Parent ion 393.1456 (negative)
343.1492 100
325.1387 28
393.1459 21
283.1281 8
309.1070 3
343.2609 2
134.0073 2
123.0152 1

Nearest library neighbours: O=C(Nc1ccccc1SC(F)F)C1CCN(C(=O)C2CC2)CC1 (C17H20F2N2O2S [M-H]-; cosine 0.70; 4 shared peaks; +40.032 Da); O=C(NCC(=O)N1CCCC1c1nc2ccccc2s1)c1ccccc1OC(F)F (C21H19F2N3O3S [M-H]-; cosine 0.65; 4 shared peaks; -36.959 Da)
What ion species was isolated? [M-H]-
Elemental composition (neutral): C20H24F2N2O2S
Product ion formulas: 343.1492 C19H23N2O2S-
Give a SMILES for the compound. CC(=O)NC12CC3CC(C1)CC(C(=O)Nc1ccccc1SC(F)F)(C3)C2
Annotated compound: N-{2-[(difluoromethyl)sulfanyl]phenyl}-3-acetamidoadamantane-1-carboxamide
Instrument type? Bruker timsTOF Pro 2
Collision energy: 20/40/60 eV combined
Collision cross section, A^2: 191.3
